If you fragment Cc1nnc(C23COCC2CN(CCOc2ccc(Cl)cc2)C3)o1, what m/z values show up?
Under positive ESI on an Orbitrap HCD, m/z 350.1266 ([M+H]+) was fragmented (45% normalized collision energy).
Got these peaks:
S (above 30% of base peak): 72.080, 81.033, 124.063, 150.066, 165.066, 167.081, 222.124. M (5-30%): 108.081, 135.055, 137.070, 138.091, 139.086, 163.050, 165.090, 166.074.
